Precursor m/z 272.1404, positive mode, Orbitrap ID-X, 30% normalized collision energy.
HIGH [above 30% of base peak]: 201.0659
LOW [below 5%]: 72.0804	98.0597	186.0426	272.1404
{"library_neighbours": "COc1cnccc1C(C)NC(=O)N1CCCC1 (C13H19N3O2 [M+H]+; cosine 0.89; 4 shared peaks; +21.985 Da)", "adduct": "[M+H]+", "formula": "C15H17N3O2", "neutral_losses": "C4H9N (pyrrolidine) to 201.0659", "groups": "methoxy, urea, benzene ring, pyridine, pyrrolidine", "smiles": "C1CCN(C(=O)Nc2ccc3nc(OC)ccc3c2)C1"}
